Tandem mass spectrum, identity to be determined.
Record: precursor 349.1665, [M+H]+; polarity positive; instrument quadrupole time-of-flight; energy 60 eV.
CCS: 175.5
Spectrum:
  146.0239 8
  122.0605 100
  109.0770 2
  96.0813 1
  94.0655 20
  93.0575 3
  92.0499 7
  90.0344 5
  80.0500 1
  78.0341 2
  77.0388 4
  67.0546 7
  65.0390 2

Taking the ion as [M+H]+, the neutral mass is 349.1665 - 1.0073 = 348.1592 Da.
Q: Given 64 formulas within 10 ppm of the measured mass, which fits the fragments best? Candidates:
C13H20N10S -0.3 ppm, 100%
C20H20N4O2 +1.7 ppm, 100%
C15H21ClN8 +4.2 ppm, 100%
Equal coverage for C20H20N4O2 and C13H20N10S in the MS/MS; the formula we report is C20H20N4O2 (+1.7 ppm, RDBE 13).
Fragments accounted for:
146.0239 C8H4NO2+, loss of C12H17N3
122.0605 C7H8NO+, loss of C13H13N3O
94.0655 C6H8N+, loss of C14H13N3O2
93.0575 C6H7N+, loss of C14H14N3O2
92.0499 C6H6N+, loss of C14H15N3O2
90.0344 C6H4N+, loss of C14H17N3O2
77.0388 C6H5+, loss of C14H16N4O2; phenyl
Cleaved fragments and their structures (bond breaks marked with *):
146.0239 *C(=O)Nc1ccccc1C(*)=O
122.0605 *C(=O)c1ccc(C)n1C
94.0655 *c1ccc(C)n1C
92.0499 *Cc1cccnc1
The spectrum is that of 1,5-dimethyl-N-(2-{[(pyridin-3-yl)methyl]carbamoyl}phenyl)-1H-pyrrole-2-carboxamide, C20H20N4O2, SMILES Cc1ccc(C(=O)Nc2ccccc2C(=O)NCc2cccnc2)n1C.
